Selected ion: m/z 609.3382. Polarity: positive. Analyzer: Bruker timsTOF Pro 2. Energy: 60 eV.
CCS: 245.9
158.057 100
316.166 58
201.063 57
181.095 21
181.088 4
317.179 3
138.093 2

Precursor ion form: [2M+Na]+. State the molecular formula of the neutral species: C15H23N3O3. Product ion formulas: 201.063 C9H10N2NaO2+, 181.095 C7H14N2NaO2+, 158.057 C8H9NNaO+. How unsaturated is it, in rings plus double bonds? 6. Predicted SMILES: N(Cc1c(C)cc(C)[nH]c1=O)C(=O)N(CCOC)C1CC1.
